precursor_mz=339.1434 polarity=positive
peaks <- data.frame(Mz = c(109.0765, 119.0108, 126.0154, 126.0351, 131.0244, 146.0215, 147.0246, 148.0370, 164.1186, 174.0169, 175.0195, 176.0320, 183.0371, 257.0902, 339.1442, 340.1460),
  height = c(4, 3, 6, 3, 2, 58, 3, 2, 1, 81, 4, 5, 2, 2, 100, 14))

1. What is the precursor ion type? [M+H]+
2. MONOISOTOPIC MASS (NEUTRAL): 338.1354
3. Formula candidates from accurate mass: C13H18F4N4O2 (-1.4 ppm), C16H17F3N4O (+2.0 ppm), C18H23FO3S (+2.7 ppm), C11H24ClN6O2P (-7.6 ppm), C13H21F3N4OS (-8.0 ppm); 57 CHNOPSFCl formulas within 10 ppm
4. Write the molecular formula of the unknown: C16H17F3N4O
5. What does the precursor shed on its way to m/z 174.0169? C9H15N3
6. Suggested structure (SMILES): n1(C)nccc1C1CCN(C(=O)c2cnccc2C(F)(F)F)CC1
7. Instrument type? Bruker timsTOF Pro 2
8. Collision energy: stepped 20/40/60 eV
9. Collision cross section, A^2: 181.4
